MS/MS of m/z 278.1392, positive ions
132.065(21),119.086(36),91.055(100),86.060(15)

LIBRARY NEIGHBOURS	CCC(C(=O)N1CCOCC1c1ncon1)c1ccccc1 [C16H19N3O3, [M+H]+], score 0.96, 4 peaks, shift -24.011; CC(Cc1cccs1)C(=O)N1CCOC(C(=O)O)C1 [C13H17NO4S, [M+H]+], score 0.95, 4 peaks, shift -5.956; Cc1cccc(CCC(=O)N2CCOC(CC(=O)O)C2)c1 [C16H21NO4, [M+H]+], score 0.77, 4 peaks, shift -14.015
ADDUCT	[M+H]+
FORMULA	C15H19NO4
DIAGNOSTIC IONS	91.055 = benzyl/tropylium
GROUPS	carboxylic acid, amide, benzene ring, morpholine
SMILES	CCC(C(=O)N1CCOCC1C(=O)O)c1ccccc1
INSTRUMENT	Bruker timsTOF Pro 2
COLLISION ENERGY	20/40/60 eV combined
CCS	160.4
